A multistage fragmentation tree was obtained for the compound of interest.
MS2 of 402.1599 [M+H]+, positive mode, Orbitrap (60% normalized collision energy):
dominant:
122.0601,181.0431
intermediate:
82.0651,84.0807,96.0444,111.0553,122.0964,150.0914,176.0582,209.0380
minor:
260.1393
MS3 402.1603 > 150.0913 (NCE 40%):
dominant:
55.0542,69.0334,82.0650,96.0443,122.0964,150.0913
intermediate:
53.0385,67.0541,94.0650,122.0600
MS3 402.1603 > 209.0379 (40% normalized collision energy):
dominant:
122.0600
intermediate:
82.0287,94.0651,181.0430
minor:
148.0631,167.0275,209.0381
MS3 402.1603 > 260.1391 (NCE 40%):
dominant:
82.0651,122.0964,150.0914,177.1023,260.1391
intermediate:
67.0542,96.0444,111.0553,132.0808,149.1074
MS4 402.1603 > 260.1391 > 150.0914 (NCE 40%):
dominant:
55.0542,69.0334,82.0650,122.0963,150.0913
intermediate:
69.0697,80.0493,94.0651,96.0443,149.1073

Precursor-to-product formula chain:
C19H24N5O3S+ -(C10H12N4O2S)-> C9H12NO+
C19H24N5O3S+ -(C10H15N3O)-> C9H9N2O2S+
C19H24N5O3S+ -(C5H6N2OS)-> C14H18N3O2+ -(C5H6N2O)-> C9H12NO+
Formula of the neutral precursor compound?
C19H23N5O3S
Connectivity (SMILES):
Cc1ccc(OCC2CCN(C(=O)CC3CSc4ncc(C)c(=O)n43)C2)nn1
